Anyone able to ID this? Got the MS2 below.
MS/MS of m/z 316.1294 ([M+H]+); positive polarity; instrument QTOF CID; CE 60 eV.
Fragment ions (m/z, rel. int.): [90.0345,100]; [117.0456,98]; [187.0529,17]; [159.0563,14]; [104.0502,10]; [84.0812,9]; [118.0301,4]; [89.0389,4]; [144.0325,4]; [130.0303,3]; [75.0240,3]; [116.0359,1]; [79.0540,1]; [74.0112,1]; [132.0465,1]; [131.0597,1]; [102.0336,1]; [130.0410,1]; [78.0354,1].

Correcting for [M+H]+, the parent compound comes out at 316.1294 - 1.0073 = 315.1221 Da.
Of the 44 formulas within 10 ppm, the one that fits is C16H17N3O4 (+0.7 ppm, RDBE 10).
Interpreting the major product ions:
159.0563 C9H7N2O+, loss of C7H11NO3
117.0456 C7H5N2+, loss of C9H13NO4
104.0502 C7H6N+, loss of C9H12N2O4
90.0345 C6H4N+, loss of C10H14N2O4
84.0812 C5H10N+, loss of C11H8N2O4; tetrahydropyridinium (piperidine type)
Spectrum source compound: c1ccc(-c2noc(C)n2)cc1C(=O)N1CCCCC1C(=O)O, C16H17N3O4.
